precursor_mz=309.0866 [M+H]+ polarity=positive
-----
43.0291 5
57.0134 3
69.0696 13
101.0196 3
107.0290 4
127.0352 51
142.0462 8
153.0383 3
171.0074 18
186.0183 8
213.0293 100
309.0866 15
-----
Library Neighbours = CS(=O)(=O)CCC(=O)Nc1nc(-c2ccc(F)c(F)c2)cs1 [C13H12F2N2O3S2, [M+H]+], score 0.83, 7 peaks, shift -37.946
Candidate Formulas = C15H14F2N2OS (-0.5 ppm), C14H16ClF3O2 (+0.8 ppm), C7H18F2N4O3S2 (+1.6 ppm), C17H18ClFS (-2.8 ppm), C9H17Cl2F3N4 (+3.5 ppm); 31 CHNOPSFCl formulas within 5 ppm
Formula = C15H14F2N2OS
Precursor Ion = C15H15F2N2OS+
Smiles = O=C(Nc1nc(-c2ccc(F)cc2F)cs1)C1CCCC1
Instrument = Orbitrap ID-X, MSn scans merged into one pseudo-MS2
Collision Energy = merged NCE 20/30/40/60
